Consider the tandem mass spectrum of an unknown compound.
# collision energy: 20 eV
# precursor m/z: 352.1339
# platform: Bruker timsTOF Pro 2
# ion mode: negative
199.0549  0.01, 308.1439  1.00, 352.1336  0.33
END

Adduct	[M-H]-
Formula	C16H23N3O4S
Smiles	n1(C)nc2c(c1S(=O)(=O)N1CC(C(=O)O)C(C3CC3)C1)CCCC2
